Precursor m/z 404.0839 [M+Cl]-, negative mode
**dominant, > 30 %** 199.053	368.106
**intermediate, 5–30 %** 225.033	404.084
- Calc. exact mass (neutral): 369.1147
- What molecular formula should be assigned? C19H19N3O3S
- Fragment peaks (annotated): 368.106 C19H18N3O3S-
- Compound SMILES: CCNS(=O)(=O)c1ccc(NC(=O)Nc2cccc3ccccc23)cc1
- MS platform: Orbitrap ID-X
- Collision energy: NCE 15
